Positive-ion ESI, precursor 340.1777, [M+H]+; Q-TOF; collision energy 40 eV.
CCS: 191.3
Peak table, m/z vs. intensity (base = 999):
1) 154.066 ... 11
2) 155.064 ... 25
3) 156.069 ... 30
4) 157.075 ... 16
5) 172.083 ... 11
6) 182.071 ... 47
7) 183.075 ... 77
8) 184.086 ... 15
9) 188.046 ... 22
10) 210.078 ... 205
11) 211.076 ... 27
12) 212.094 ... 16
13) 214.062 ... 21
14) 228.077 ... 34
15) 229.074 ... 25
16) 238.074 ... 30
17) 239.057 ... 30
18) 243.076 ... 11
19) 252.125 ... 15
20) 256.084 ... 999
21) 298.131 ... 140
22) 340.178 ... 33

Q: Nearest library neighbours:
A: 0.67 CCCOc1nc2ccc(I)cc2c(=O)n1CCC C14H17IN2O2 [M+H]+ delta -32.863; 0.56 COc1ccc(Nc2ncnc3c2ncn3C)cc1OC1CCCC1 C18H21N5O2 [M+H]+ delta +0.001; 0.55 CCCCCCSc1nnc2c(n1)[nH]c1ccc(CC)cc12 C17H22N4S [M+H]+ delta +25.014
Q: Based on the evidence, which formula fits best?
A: C18H21N5O2
Q: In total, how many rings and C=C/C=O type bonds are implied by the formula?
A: 11
Q: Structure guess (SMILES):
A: CCCn1nccc1C=Cc1cc(C(=O)O)c2cnn(C(C)C)c2n1
Q: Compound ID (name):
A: 1-(propan-2-yl)-6-[2-(1-propyl-1H-pyrazol-5-yl)ethenyl]-1H-pyrazolo[3,4-b]pyridine-4-carboxylic acid
